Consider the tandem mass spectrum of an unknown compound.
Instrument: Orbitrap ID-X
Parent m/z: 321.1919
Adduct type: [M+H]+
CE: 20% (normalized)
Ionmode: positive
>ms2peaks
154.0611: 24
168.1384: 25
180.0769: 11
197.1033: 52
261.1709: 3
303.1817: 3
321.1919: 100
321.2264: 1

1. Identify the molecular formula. C16H24N4O3
2. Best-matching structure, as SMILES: COC(=O)c1nccc(NCCNC(=O)CC2CCCCC2)n1
